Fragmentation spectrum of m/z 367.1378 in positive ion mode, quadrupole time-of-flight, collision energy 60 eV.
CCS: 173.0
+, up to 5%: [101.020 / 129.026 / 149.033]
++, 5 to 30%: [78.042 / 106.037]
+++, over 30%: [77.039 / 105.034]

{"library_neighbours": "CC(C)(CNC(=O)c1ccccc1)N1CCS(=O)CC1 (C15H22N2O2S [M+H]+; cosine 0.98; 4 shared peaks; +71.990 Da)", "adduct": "[M+H]+", "formula": "C17H17F3N4O2", "rdbe": "10", "smiles": "O=C(Cn1ccc(C(F)(F)F)n1)N1CCN(C(=O)c2ccccc2)CC1"}
